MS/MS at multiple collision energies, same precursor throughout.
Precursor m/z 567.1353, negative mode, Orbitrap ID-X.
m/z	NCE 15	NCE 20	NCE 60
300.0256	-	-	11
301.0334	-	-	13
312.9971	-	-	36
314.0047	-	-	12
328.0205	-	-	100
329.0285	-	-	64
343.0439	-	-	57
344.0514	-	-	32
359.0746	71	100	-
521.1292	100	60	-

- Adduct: [M+HCOO]-
- Label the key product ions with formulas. 521.1292 C24H25O13-; 344.0514 C17H12O8-; 343.0439 C17H11O8-; 301.0334 C15H9O7-; 300.0256 C15H8O7-
- Neutral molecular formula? C24H26O13
- Structure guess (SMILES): COc1cc(OC)c(-c2coc3cc(OC4OC(CO)C(O)C(O)C4O)c(OC)c(O)c3c2=O)cc1O
